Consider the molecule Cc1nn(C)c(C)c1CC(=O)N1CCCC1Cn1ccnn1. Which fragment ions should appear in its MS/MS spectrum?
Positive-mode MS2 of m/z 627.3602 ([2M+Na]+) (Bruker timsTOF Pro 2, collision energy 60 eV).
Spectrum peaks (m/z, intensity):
ABUNDANT, >30%:
325.176 [C15H22N6NaO+]
LESS ABUNDANT, 5-30%:
234.162 [C13H20N3O+]; 235.166 [C11H19N6+]
CCS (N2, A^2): 229.5
